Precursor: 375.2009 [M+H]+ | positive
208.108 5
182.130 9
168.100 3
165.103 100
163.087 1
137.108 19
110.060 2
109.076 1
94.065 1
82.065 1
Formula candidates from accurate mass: C12H31FN6O2S2 (+0.6 ppm), C17H25F3N4O2 (+1.8 ppm), C14H27ClN8O2 (-2.5 ppm), C16H27FN4O5 (-7.8 ppm), C16H33Cl2FN2O2 (+8.9 ppm); 66 CHNOPSFCl formulas within 10 ppm. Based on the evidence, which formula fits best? C17H25F3N4O2. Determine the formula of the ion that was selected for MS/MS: C17H26F3N4O2+. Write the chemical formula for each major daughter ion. 208.108 C10H14N3O2+, 137.108 C8H13N2+. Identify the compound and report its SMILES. CCc1n[nH]c(=O)c(CNC(=O)NC2CCC(C(F)(F)F)CC2)c1CC. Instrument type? Bruker timsTOF Pro 2. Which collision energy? 40 eV. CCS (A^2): 192.6.
